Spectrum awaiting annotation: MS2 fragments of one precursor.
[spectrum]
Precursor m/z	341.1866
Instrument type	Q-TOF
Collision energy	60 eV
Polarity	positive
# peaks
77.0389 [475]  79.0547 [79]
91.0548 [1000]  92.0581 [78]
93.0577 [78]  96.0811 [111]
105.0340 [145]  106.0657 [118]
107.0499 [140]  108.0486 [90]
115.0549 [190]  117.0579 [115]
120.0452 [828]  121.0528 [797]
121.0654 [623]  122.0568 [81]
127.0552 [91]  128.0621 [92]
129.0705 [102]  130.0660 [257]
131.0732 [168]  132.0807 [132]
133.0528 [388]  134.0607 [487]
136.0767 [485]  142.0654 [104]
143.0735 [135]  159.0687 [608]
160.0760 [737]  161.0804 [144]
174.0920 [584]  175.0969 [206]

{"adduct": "[M+H]+", "formula": "C20H24N2O3", "smiles": "COc1ccccc1N1CCC(NC(=O)C(OC)c2ccccc2)C1"}
